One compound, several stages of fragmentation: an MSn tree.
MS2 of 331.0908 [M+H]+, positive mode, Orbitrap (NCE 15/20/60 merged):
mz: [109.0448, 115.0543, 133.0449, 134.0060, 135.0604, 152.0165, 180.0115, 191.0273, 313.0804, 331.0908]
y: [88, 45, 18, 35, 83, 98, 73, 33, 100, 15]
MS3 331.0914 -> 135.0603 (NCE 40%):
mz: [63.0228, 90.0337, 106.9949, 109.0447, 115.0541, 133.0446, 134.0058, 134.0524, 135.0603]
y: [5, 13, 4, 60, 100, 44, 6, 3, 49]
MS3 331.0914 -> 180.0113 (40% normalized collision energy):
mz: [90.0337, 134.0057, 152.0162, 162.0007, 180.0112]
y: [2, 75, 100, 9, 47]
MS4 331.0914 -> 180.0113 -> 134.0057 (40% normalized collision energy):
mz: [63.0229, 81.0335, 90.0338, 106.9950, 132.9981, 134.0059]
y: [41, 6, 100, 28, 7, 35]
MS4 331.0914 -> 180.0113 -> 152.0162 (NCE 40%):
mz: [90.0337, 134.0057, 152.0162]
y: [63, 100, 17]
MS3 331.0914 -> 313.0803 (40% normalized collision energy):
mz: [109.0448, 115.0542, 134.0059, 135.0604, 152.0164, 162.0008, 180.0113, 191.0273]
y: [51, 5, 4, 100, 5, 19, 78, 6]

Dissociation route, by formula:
C17H16FN2O2S+ -(C8H8N2O2S)-> C9H8F+
C17H16FN2O2S+ -(H2O)-> C17H14FN2OS+
Identify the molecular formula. C17H15FN2O2S
Give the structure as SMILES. O=C(NCC(CO)c1ccc(F)cc1)c1nsc2ccccc12
